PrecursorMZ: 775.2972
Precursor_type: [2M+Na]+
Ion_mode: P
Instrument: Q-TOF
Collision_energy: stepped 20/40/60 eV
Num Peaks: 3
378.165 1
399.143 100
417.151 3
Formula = C21H20N4O3
Fragments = 399.143 C21H20N4NaO3+
Rdbe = 14
